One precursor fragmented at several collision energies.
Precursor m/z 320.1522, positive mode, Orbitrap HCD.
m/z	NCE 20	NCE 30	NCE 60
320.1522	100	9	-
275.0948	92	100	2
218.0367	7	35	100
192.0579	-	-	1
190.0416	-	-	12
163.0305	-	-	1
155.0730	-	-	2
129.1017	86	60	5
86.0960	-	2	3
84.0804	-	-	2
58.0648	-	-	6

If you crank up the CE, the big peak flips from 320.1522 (C17H23ClN3O+) to 218.0367 (C12H9ClNO+).
1. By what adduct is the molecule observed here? [M+H]+
2. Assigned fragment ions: 275.0948 C15H16ClN2O+, 218.0367 C12H9ClNO+, 190.0416 C11H9ClN+, 129.1017 C6H13N2O+
3. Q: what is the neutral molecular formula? C17H22ClN3O
4. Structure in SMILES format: C(=O)(NCCCN(C)C)c1cc(-c2ccc(Cl)cc2)cn1C
